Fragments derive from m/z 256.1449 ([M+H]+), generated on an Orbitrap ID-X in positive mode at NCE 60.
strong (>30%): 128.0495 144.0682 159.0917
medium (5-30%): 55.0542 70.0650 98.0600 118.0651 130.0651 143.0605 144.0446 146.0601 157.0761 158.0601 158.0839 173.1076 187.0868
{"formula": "C15H17N3O", "smiles": "CNc1cc(C(=O)N2CCCC2)c2ccccc2n1"}
